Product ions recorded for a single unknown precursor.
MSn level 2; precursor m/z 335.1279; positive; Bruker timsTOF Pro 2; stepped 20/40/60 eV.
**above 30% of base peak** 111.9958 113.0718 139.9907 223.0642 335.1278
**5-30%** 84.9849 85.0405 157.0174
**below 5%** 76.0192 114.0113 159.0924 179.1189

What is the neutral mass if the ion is [M+H]+? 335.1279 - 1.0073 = 334.1206 Da.
Note: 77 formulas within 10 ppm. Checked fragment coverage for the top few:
C9H19ClN10S +0.9 ppm, 99%
C13H22N2O6S +2.3 ppm, 99%
C16H19ClN4O2 +2.9 ppm, 100%
C15H19N4O3P +3.4 ppm, 100%
C14H15FN6O3 +5.0 ppm, 96%
Same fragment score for C16H19ClN4O2 and C15H19N4O3P; reported formula C16H19ClN4O2 (error +2.9 ppm, RDBE 9).
Formulas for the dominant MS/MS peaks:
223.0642 C11H12ClN2O+, loss of C5H8N2O
157.0174 C6H6ClN2O+, loss of C10H14N2O
139.9907 C6H3ClNO+, loss of C10H17N3O
113.0718 C5H9N2O+, loss of C11H11ClN2O
111.9958 C5H3ClN+, loss of C11H17N3O2
Each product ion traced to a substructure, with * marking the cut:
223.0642 *C1CCCC1NC(=O)c1ccncc1Cl
157.0174 *NC(=O)c1ccncc1Cl
139.9907 *C(=O)c1ccncc1Cl
113.0718 *Oc1cnn(CC)c1
The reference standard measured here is 3-chloro-N-[(1S,2R)-2-[(1-ethyl-1H-pyrazol-4-yl)oxy]cyclopentyl]pyridine-4-carboxamide, C16H19ClN4O2, CCn1cc(OC2CCCC2NC(=O)c2ccncc2Cl)cn1.
